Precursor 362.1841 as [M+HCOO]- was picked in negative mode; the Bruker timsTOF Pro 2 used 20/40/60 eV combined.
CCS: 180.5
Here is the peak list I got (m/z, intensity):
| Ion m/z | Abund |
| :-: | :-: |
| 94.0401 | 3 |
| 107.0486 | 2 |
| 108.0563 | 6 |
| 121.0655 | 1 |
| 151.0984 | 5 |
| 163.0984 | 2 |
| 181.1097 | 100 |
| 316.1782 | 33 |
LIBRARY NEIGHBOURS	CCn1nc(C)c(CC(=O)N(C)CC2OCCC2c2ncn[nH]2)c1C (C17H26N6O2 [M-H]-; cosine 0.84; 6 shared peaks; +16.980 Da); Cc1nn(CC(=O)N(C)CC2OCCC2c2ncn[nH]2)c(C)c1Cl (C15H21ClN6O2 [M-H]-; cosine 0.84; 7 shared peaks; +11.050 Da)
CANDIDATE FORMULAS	C16H23N5O2 (+2.3 ppm), C11H23F4N5O (+6.4 ppm), C13H27N5O2S (-8.4 ppm), C11H21F2N9 (-9.1 ppm); 16 CHNOPSFCl formulas within 10 ppm
FORMULA	C16H23N5O2
NEUTRAL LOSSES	CH2O2 (formic acid from the adduct) to 316.1782
SMILES	CCCc1[nH]ccc1C(=O)N(C)CC1OCCC1c1ncn[nH]1
